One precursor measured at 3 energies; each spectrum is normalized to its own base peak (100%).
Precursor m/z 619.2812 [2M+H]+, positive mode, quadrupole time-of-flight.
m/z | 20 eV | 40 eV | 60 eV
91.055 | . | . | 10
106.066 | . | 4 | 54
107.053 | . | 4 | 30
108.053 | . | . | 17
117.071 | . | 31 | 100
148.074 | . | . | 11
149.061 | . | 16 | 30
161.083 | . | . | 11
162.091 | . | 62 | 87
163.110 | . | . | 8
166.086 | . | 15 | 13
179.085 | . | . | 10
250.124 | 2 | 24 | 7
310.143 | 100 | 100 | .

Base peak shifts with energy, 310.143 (C19H20NO3+) first, then 117.071 (C9H9+) at the top of the ramp.
Annotated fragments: 310.143 C19H20NO3+, 250.124 C17H16NO+, 162.091 C10H12NO+, 149.061 C9H9O2+, 117.071 C9H9+, 106.066 C7H8N+
Formula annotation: C19H19NO3
What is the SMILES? O=C(O)CC(NC(=O)C1CCc2ccccc21)c1ccccc1
